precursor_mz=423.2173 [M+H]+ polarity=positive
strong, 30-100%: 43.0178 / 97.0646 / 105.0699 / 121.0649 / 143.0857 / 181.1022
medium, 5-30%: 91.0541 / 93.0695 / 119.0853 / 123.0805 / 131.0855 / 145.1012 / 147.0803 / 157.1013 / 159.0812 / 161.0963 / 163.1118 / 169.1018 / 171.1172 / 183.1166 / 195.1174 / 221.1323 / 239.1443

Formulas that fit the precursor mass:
C27H34S2 (-0.4 ppm), C17H32F2N6S2 (+0.5 ppm), C20H36Cl2N2O3 (-0.7 ppm), C23H31FO6 (-1.1 ppm), C24H35FOS2 (-3.1 ppm); 53 CHNOPSFCl formulas within 5 ppm
Proposed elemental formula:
C23H31FO6
What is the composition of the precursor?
C23H32FO6+
Compound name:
Fludrocortisone acetate
SMILES:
CC(=O)OCC(=O)C1(O)CCC2C3CCC4=CC(=O)CCC4(C)C3(F)C(O)CC21C
Which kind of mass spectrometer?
Orbitrap ID-X
Energy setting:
60% (normalized)
